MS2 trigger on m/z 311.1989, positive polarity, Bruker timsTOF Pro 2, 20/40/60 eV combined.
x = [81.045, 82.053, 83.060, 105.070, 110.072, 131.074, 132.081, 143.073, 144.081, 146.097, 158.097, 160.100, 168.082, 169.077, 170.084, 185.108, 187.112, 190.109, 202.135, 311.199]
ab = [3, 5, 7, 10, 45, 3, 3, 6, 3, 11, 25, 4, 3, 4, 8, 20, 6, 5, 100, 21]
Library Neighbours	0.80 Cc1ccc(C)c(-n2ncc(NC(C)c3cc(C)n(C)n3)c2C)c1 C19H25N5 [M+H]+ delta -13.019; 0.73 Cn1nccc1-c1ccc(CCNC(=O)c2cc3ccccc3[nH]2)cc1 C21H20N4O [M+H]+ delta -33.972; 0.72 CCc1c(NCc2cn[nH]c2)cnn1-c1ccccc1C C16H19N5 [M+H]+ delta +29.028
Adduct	[M+H]+
Candidate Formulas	C15H31ClO4 (+1.7 ppm), C17H22N6 (+3.3 ppm), C14H28F2N2OS (+8.3 ppm); 22 CHNOPSFCl formulas within 10 ppm
Formula	C17H22N6
Smiles	Cc1ccc(C)c(-n2ncc(NC(C)c3cnn(C)n3)c2C)c1
